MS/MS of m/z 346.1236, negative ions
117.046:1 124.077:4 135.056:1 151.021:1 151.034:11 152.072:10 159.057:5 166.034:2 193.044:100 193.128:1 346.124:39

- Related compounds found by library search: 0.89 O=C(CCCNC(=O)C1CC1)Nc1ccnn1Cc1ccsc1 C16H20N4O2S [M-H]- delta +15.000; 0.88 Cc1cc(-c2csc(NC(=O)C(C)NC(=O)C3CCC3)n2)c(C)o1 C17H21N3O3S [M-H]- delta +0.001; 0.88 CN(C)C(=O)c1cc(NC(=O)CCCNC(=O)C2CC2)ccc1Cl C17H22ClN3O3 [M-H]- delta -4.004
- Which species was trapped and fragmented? [M-H]-
- Which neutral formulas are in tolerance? C10H27ClN5O2PS (-0.8 ppm), C17H21N3O3S (+1.5 ppm), C20H17F4N (+3.4 ppm), C10H26N3O6PS (+8.3 ppm); 71 CHNOPSFCl formulas within 10 ppm
- Candidate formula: C17H21N3O3S
- Output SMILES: Cc1cc(-c2csc(NC(=O)CCCNC(=O)C3CC3)n2)c(C)o1
- MS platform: Bruker timsTOF Pro 2
- Energy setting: stepped 20/40/60 eV
- Collision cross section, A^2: 187.1
